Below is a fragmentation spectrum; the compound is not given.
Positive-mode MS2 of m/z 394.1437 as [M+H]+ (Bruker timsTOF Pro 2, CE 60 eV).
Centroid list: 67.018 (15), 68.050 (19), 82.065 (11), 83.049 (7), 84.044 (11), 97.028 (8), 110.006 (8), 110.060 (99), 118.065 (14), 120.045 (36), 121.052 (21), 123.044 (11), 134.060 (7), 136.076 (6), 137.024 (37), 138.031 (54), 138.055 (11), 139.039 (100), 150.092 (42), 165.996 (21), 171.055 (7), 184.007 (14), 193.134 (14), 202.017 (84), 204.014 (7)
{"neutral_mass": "393.1358", "precursor_ion": "C18H24N3O5S+", "fragments": "202.017 C7H8NO4S+, 165.996 C7H4NO2S+, 150.092 C9H12NO+, 120.045 C7H6NO+, 110.060 C6H8NO+", "formula": "C18H23N3O5S", "rdbe": "9", "groups": "amide; methoxy; aniline nitrogen; sulfonamide; benzene ring; piperazine; furan", "smiles": "COc1ccccc1N1CCN(C(=O)c2c(C)oc(C)c2S(N)(=O)=O)CC1", "name": "4-[4-(2-methoxyphenyl)piperazine-1-carbonyl]-2,5-dimethylfuran-3-sulfonamide"}
